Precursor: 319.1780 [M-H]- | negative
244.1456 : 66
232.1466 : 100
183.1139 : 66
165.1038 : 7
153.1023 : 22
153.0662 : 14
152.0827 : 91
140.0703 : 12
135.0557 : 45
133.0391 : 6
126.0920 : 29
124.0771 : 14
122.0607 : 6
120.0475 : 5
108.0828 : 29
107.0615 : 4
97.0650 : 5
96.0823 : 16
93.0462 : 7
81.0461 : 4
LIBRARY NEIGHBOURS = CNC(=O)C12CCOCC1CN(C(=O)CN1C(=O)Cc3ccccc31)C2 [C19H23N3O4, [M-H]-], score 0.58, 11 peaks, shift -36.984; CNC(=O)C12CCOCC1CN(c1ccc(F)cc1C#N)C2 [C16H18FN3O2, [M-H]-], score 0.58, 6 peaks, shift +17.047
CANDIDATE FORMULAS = C9H24N10OS (-0.8 ppm), C16H24N4O3 (+1.4 ppm), C13H25FN4O4 (-2.2 ppm); 20 CHNOPSFCl formulas within 10 ppm
FORMULA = C16H24N4O3
FRAGMENTS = 244.1456 C14H18N3O-, 232.1466 C13H18N3O-, 152.0827 C7H10N3O-
SMILES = CNC(=O)C12CCOCC1CN(C(=O)CCc1cncn1C)C2
INSTRUMENT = Bruker timsTOF Pro 2
COLLISION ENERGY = 40 eV
CCS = 177.4
